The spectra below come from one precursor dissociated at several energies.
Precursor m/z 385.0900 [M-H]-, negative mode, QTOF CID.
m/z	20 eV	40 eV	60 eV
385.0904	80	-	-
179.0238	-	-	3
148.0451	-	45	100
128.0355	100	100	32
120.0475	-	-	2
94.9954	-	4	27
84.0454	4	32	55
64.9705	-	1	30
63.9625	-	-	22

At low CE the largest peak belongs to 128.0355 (C5H6NO3-); by high CE, 148.0451 (C5H10NO2S-) is largest.
What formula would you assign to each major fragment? 148.0451 C5H10NO2S-, 128.0355 C5H6NO3-, 94.9954 C5H3S-, 84.0454 C4H6NO-, 64.9705 HO2S-, 63.9625 O2S-. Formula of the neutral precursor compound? C16H22N2O5S2. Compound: rac-(1R,2R)-2-({2-[5-(piperidine-1-sulfonyl)thiophen-2-yl]ethyl}carbamoyl)cyclopropane-1-carboxylic acid. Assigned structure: O=C(O)C1CC1C(=O)NCCc1ccc(S(=O)(=O)N2CCCCC2)s1.
